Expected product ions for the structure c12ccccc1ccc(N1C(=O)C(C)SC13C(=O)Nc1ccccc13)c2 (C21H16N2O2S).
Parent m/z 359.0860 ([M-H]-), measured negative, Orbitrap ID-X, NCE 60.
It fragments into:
DOMINANT [> 30 %]: 162.0010, 281.1073, 156.0446, 271.0867, 190.0322, 132.0447, 159.0265 | INTERMEDIATE [5–30 %]: 147.0140, 142.0654, 279.0916, 267.0916, 86.9903
